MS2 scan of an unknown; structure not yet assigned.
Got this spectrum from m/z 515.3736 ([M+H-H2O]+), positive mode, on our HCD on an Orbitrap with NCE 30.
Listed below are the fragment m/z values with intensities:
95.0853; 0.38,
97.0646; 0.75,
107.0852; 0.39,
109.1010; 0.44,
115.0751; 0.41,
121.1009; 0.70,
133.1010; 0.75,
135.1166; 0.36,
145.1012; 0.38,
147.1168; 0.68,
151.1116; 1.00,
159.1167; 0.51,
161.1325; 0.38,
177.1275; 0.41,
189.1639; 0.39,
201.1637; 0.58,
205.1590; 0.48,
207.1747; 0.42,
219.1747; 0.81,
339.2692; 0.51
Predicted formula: C32H52O6. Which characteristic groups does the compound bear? ester; ketone; alcohol; steroid-type tetracycle. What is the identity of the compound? alisol A 24-acetate. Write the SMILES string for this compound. CC(=O)OC(C(O)CC(C)C1=C2CC(O)C3C4(C)CCC(=O)C(C)(C)C4CCC3(C)C2(C)CC1)C(C)(C)O.
